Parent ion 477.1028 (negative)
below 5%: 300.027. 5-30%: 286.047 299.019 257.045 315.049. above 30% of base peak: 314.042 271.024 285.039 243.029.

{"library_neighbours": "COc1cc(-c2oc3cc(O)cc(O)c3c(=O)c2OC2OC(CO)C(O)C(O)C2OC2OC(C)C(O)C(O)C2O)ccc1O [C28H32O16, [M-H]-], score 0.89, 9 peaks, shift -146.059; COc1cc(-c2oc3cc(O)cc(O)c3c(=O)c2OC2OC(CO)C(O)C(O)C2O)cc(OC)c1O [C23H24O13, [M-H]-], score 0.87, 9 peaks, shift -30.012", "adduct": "[M-H]-", "formula": "C22H22O12", "np_class": "Shikimates and Phenylpropanoids; Flavonoids; Flavonols", "smiles": "COc1cc(-c2oc3cc(O)cc(O)c3c(=O)c2OC2OC(CO)C(O)C(O)C2O)ccc1O", "name": "isorhamnetin-3-O-glucoside", "reported_from": "Ginkgo biloba, Brassica rapa, Anthyllis onobrychoides, Warburgia stuhlmannii and others", "instrument": "Orbitrap ID-X", "collision_energy": "NCE 45%"}
